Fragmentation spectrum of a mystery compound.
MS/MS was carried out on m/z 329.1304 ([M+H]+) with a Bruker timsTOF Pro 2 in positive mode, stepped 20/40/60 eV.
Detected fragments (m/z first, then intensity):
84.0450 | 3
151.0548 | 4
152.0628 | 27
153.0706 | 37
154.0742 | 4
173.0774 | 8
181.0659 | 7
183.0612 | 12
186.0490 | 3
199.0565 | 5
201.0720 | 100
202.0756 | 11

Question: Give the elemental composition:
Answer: C18H17FN2O3
Question: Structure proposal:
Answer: c1ccc(Oc2ccccc2CNC(=O)C2CCC(=O)N2)c(F)c1
Question: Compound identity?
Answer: N-{[2-(2-fluorophenoxy)phenyl]methyl}-5-oxopyrrolidine-2-carboxamide
